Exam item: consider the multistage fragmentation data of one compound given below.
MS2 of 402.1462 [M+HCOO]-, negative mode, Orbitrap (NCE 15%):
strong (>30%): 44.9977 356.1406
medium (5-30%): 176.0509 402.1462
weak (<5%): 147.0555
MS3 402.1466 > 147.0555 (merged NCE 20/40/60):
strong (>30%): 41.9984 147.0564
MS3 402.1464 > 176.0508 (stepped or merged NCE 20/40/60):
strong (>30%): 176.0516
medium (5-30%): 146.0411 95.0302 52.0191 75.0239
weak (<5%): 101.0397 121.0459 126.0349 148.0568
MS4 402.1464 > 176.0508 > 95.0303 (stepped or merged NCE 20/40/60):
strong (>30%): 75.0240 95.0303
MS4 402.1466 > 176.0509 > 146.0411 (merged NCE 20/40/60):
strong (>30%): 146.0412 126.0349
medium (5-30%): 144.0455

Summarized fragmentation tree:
C20H21FN3O5- -(C12H14FNO4)-> C8H7N2O-
Formula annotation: C19H20FN3O3
Which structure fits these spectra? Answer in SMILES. COc1ccccc1CNC(=O)NC1CC(=O)N(c2cccc(F)c2)C1
